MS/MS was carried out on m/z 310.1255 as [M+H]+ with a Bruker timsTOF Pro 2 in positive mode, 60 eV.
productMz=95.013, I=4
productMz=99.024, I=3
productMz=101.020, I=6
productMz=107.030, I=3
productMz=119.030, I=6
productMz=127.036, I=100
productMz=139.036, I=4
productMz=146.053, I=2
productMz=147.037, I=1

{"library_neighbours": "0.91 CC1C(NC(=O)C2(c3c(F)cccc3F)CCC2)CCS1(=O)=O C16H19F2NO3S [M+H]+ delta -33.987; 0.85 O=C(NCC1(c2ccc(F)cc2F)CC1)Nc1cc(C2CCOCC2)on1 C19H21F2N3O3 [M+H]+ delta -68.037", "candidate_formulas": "C16H17F2NO3 (+1.9 ppm), C16H20FNO2S (-5.4 ppm), C11H17F6NO2 (+6.1 ppm); 34 CHNOPSFCl formulas within 10 ppm", "formula": "C16H17F2NO3", "fragments": "139.036 C8H5F2+; 127.036 C7H5F2+", "smiles": "COC(=O)C1(C(=O)NCC2(c3c(F)cccc3F)CC2)CC1"}
